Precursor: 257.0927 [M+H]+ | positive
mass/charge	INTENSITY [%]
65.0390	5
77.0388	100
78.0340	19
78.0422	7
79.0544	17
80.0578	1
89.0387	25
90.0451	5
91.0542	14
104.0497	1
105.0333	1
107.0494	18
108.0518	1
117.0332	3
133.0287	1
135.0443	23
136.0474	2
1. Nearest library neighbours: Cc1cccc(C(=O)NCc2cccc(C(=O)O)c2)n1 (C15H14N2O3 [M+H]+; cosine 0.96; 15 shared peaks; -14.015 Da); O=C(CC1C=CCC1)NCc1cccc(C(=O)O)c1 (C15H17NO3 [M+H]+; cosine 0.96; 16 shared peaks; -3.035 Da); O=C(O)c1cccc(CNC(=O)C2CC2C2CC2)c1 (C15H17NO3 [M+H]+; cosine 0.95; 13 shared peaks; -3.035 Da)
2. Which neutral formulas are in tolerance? C7H12N8OS (-0.2 ppm), C14H12N2O3 (+2.5 ppm), C11H16ClF3O (+4.9 ppm), C10H18ClFO4 (-9.1 ppm), C9H18F2N2S2 (-9.9 ppm); 26 CHNOPSFCl formulas within 10 ppm
3. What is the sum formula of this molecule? C14H12N2O3
4. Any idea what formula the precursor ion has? C14H13N2O3+
5. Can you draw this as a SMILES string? O=C(O)c1cccc(CNC(=O)c2ccccn2)c1
6. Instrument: Bruker timsTOF Pro 2
7. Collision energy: 60 eV
8. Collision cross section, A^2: 164.1
